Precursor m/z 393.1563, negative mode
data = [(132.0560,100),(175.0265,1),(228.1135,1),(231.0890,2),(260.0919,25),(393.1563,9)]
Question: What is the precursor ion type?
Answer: [M-H]-
Question: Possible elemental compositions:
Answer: C21H22N4O4 (-1.3 ppm), C23H29Cl2F (+1.4 ppm), C16H30F4O2S2 (+3.1 ppm); 60 CHNOPSFCl formulas within 5 ppm
Question: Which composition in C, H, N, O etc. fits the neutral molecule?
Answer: C21H22N4O4
Question: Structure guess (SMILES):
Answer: CCC(C)C(NC(=O)c1ccc2c(c1)OCO2)C(=O)Nc1nc2ccccc2[nH]1
Question: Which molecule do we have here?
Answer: N-(1H-1,3-BENZODIAZOL-2-YL)-2-[(2H-1,3-BENZODIOXOL-5-YL)FORMAMIDO]-3-METHYLPENTANAMIDE
Question: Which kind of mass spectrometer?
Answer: Orbitrap ID-X
Question: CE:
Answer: NCE 30
